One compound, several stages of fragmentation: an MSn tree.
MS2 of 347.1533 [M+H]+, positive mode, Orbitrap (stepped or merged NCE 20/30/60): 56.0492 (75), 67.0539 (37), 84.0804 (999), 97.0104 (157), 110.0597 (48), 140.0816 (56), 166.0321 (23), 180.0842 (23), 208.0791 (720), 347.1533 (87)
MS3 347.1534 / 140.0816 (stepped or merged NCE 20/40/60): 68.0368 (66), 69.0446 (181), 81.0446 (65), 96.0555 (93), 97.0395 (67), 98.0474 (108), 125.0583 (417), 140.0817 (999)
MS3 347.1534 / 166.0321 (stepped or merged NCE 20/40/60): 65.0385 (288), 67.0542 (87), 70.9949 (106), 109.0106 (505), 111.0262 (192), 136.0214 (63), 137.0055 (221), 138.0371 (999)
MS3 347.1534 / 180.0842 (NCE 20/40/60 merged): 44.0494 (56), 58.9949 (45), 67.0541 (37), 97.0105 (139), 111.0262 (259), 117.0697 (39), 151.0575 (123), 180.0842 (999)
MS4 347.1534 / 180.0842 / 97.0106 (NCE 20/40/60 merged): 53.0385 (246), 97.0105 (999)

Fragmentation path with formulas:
C17H23N4O2S+, minus C11H13NOS gives C6H10N3O+
C17H23N4O2S+, minus C9H15N3O gives C8H8NOS+
C17H23N4O2S+, minus C7H9N3O2 gives C10H14NS+, minus C5H9N gives C5H5S+
Predicted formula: C17H22N4O2S
Any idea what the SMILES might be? CN(C)c1nccnc1OC1CCCN(C(=O)Cc2cccs2)C1
